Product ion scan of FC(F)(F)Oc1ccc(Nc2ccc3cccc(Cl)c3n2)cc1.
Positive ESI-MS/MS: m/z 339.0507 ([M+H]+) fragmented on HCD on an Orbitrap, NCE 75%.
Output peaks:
mz: [162.0108,127.0418,180.0215,253.0531,108.0445,218.0844,154.0402,163.0187,116.0496,126.0341,144.0446,89.0387]
intensity: [100,29,18,16,13,11,11,10,8,7,7,6]
annotation: ["C9H5ClN+","C9H5N+",null,"C15H10ClN2+","C6H6NO+","C15H10N2+",null,null,null,"C9H4N+",null,null]
